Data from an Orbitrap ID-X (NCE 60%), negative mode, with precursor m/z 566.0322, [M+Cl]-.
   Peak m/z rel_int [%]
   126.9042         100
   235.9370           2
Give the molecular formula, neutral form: C21H21F3IN3O2. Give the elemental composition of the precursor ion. C21H21ClF3IN3O2-. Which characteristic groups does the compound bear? amide; alcohol; secondary amine; aniline nitrogen; benzene ring; piperidine; aryl fluoride. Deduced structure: C1(C2(O)CN(C(=O)c3ccc(F)c(F)c3Nc3ccc(I)cc3F)C2)CCCCN1. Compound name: Cobimetinib.
